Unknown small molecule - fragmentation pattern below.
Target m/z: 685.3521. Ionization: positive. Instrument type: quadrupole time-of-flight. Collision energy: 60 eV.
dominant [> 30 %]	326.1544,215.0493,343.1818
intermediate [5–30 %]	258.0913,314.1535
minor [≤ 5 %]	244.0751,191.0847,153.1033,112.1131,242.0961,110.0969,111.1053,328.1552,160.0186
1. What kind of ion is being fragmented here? [2M+H]+
2. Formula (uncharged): C15H26N4O3S
3. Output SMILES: C1CC(C)C(CN)N(S(=O)(=O)c2cnn(C3CCOCC3)c2)C1
